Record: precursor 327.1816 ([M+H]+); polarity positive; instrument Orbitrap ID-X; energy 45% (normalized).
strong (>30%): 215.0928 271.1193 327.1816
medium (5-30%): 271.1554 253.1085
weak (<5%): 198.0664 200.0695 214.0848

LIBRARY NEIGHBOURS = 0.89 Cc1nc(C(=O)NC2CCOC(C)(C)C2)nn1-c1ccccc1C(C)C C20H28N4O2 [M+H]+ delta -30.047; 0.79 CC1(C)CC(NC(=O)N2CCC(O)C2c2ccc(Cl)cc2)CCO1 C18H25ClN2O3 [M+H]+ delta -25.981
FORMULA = C18H22N4O2
RDBE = 10
GROUPS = amide, methoxy, benzene ring, pyridine, pyrazole
SMILES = CCC(=O)Nc1nn(CC(C)C)c2nc3ccc(OC)cc3cc12
